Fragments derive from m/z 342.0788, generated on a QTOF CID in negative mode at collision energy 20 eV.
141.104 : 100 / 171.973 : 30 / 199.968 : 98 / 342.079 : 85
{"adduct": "[M-H]-", "formula": "C15H19Cl2N3O2", "fragments": "199.968 C8H4Cl2NO-, 171.973 C7H4Cl2N-, 141.104 C7H13N2O-", "groups": "lactam; urea; benzene ring; piperazine; aryl chloride", "smiles": "CC(C)N1CCN(C(=O)NCc2ccc(Cl)c(Cl)c2)CC1=O"}
